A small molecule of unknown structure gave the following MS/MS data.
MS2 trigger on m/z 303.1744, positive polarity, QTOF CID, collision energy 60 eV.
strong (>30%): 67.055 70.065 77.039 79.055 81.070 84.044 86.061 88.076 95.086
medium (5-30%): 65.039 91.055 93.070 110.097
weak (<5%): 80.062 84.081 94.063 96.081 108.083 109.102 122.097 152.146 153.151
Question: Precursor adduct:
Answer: [M+H]+
Question: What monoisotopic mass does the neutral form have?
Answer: 302.1664
Question: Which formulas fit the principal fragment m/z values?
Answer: 95.086 C7H11+; 88.076 C4H10NO+; 86.061 C4H8NO+; 84.044 C4H6NO+; 81.070 C6H9+; 79.055 C6H7+; 70.065 C4H8N+; 67.055 C5H7+
Question: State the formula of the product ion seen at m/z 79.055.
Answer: C6H7+
Question: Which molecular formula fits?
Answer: C14H26N2O3S
Question: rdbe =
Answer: 3
Question: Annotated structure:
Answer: C1(C2CCCCC2)CCCN1S(=O)(=O)N1CCOCC1
Question: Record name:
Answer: 4-[(2-cyclohexylpyrrolidin-1-yl)sulfonyl]morpholine
